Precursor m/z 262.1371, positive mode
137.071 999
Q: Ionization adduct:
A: [M+H]+
Q: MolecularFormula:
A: C11H17F2N3O2
Q: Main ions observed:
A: 137.071 C7H9N2O+
Q: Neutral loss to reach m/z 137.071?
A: C4H9F2NO
Q: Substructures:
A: alcohol, secondary amine, pyrazole
Q: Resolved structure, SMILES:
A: O1CCCn2nc(CNCC(C)(O)C(F)F)cc21
Q: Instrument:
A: Bruker timsTOF Pro 2
Q: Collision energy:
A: 40 eV
